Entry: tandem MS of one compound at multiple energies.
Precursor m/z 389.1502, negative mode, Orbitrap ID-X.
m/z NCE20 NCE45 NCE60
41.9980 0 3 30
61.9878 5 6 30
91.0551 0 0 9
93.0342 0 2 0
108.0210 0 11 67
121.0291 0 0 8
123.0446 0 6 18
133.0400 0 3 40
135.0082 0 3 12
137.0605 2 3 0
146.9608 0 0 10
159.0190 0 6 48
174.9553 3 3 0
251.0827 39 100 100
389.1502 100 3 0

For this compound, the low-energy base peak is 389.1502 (C23H21N2O4-) and the high-energy base peak is 251.0827 (C15H11N2O2-).
How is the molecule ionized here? [M-H]-. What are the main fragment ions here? 251.0827 C15H11N2O2-; 159.0190 C8H3N2O2-; 133.0400 C7H5N2O-; 123.0446 C7H7O2-; 41.9980 CNO-. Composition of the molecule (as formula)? C23H22N2O4. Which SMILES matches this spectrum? c1(OC)cccc(OC)c1C(=O)Nc1cccc(NC(=O)c2ccccc2C)c1.
